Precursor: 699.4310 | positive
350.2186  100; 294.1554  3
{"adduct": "[2M+H]+", "neutral_mass": "349.2114", "formula": "C17H27N5O3", "rdbe": "7", "name": "1-tert-butyl-4-[(2S,4R)-4-methoxy-2-(3-methyl-1H-1,2,4-triazol-5-yl)pyrrolidine-1-carbonyl]pyrrolidin-2-one", "smiles": "COC1CC(c2nc(C)n[nH]2)N(C(=O)C2CC(=O)N(C(C)(C)C)C2)C1", "instrument": "Bruker timsTOF Pro 2", "collision_energy": "20 eV", "ccs": "256.0"}
